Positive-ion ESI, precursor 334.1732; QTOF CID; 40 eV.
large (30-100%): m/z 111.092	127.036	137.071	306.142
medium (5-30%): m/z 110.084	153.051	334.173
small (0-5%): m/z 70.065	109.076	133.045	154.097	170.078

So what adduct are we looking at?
[M+H]+
How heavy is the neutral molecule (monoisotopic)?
333.1653
Formula, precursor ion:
C18H22F2N3O+
Q: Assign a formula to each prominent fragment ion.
137.071 C7H9N2O+, 127.036 C7H5F2+, 111.092 C6H11N2+
Q: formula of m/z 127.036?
C7H5F2+
Which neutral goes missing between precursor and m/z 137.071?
C11H13F2N
Elemental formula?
C18H21F2N3O
How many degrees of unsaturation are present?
9
functional_groups:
amide, benzene ring, pyrazole, aryl fluoride
Which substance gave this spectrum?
N-{[1-(2,6-difluorophenyl)cyclobutyl]methyl}-1,3,5-trimethyl-1H-pyrazole-4-carboxamide
What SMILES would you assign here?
Cc1nn(C)c(C)c1C(=O)NCC1(c2c(F)cccc2F)CCC1
